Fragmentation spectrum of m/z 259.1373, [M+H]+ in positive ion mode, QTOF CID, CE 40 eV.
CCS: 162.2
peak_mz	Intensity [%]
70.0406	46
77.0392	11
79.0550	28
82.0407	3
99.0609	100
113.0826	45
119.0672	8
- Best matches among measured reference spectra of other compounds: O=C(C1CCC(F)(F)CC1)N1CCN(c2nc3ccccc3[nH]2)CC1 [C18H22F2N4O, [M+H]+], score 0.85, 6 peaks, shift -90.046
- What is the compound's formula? C11H16F2N4O
- Elucidated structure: CN(Cc1ncn[nH]1)C(=O)C1CCC(F)(F)CC1
